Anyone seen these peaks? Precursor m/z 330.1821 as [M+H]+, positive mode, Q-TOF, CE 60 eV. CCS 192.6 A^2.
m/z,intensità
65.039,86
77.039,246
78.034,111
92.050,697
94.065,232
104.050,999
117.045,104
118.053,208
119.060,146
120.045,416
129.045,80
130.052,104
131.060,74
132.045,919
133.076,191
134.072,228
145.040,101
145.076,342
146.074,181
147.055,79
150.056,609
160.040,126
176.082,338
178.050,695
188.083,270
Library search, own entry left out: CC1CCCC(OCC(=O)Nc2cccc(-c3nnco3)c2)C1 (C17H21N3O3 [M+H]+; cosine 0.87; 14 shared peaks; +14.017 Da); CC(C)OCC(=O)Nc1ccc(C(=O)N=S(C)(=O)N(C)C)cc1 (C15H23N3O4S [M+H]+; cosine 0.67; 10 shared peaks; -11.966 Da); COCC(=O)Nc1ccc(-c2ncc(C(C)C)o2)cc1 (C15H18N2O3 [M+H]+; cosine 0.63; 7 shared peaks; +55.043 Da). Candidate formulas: C9H25FN7O3P (+2.3 ppm), C18H23N3O3 (+2.7 ppm), C13H29F2N3S2 (-6.9 ppm); 35 CHNOPSFCl formulas within 10 ppm. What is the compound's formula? C18H23N3O3. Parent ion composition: C18H24N3O3+. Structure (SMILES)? Cc1nnc(-c2cccc(NC(=O)COC3CCCC(C)C3)c2)o1.
